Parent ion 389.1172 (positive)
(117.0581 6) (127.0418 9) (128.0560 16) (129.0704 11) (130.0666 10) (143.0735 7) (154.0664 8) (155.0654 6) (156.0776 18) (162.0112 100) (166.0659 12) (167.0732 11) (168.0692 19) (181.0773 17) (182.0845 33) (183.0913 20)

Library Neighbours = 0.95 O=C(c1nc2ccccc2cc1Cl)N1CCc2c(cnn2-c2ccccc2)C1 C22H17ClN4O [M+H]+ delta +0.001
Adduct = [M+H]+
Candidate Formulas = C20H16N6OS (-1.8 ppm), C22H17ClN4O (+2.2 ppm), C11H15F2N10O2P (+3.6 ppm), C9H22Cl2N10OS (+6.0 ppm), C12H21FN2O11 (-7.8 ppm); 162 CHNOPSFCl formulas within 10 ppm
Formula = C22H17ClN4O
Fragments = 183.0913 C12H11N2+, 182.0845 C12H10N2+, 167.0732 C12H9N+, 166.0659 C12H8N+, 162.0112 C9H5ClN+, 154.0664 C11H8N+, 130.0666 C9H8N+, 127.0418 C9H5N+
Rdbe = 16
Smiles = O=C(c1ccc2ccc(Cl)cc2n1)N1CCc2c(cnn2-c2ccccc2)C1
Instrument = Bruker timsTOF Pro 2
Collision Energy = 60 eV
Ccs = 197.8
